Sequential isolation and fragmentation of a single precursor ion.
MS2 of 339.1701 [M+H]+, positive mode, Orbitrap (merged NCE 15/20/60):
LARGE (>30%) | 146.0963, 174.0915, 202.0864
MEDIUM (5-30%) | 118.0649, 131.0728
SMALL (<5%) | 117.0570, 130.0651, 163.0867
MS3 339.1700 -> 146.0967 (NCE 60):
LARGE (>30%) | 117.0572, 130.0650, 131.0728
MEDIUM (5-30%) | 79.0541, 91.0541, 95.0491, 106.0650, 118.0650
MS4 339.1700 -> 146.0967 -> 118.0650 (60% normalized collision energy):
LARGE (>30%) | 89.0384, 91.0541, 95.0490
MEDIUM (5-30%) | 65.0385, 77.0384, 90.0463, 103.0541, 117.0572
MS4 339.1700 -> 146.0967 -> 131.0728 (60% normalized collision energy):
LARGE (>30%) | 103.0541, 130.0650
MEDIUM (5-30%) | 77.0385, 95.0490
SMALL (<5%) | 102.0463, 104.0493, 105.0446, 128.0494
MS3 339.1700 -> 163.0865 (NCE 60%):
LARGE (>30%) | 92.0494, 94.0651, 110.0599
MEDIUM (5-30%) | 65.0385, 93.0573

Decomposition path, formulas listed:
C20H23N2O3+ -(C10H11NO3)-> C10H12N+ -(C2H4)-> C8H8N+
C20H23N2O3+ -(C10H11NO3)-> C10H12N+ -(CH3)-> C9H9N+
C20H23N2O3+ -(C11H12O2)-> C9H11N2O+
Question: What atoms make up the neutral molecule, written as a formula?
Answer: C20H22N2O3
Question: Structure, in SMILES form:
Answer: O=C(CN1C(=O)CCCc2ccccc21)NCCOc1ccccc1
